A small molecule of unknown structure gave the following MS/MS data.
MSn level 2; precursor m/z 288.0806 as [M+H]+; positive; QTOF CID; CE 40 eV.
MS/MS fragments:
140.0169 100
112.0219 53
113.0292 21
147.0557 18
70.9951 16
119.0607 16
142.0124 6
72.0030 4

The [M+H]+ assignment implies a neutral mass of 288.0806 - 1.0073 = 287.0733 Da.
Tolerance 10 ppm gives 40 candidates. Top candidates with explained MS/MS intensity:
C14H13N3O2S +1.7 ppm, 88%
C11H14FN3O3S -2.3 ppm, 91%
C12H18NO3PS -4.1 ppm, 74%
C9H13F4N3OS +6.2 ppm, 76%
Candidate C14H13N3O2S preferred (+1.7 ppm, RDBE 10); candidates such as C11H14FN3O3S achieve the same coverage only with more heteroatom kinds.
Major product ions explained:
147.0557 C8H7N2O+, loss of C6H7NOS
140.0169 C6H6NOS+, loss of C8H8N2O
119.0607 C7H7N2+, loss of C7H7NO2S
113.0292 C5H7NS+, loss of C9H7N2O2
112.0219 C5H6NS+, loss of C9H8N2O2
Q: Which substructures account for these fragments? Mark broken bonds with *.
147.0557 *N1CC(=O)Nc2ccccc21
140.0169 *C(=O)c1sc(C)nc1C
113.0292 *c1sc(C)nc1C
112.0219 *c1sc(C)nc1C
These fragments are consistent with 4-(2,4-dimethyl-1,3-thiazole-5-carbonyl)-1,2,3,4-tetrahydroquinoxalin-2-one, C14H13N3O2S (Cc1nc(C)c(C(=O)N2CC(=O)Nc3ccccc32)s1).
Isomers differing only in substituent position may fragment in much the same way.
